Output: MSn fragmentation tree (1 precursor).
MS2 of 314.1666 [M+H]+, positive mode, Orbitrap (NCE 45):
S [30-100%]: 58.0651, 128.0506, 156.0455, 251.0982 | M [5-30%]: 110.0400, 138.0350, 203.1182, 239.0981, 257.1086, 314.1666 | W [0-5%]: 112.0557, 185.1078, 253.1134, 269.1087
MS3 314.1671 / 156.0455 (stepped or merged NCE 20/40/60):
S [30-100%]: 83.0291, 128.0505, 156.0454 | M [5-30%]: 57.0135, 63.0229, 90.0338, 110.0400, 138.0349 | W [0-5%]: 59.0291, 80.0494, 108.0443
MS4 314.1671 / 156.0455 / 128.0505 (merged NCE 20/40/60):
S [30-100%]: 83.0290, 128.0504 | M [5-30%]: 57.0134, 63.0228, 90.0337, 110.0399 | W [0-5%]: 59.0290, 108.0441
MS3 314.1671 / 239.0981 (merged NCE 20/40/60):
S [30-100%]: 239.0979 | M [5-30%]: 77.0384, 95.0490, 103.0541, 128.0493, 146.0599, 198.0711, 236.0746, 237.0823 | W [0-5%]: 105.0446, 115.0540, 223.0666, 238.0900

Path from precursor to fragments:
C18H21FN3O+, minus C8H15FN2 gives C10H6NO+, minus CO gives C9H6N+
C18H21FN3O+, minus C3H9NO gives C15H12FN2+
Based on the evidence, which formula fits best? C18H20FN3O
Propose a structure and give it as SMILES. CCN1CCc2c(cccc2NC(=O)c2ccc(F)c(C)n2)C1
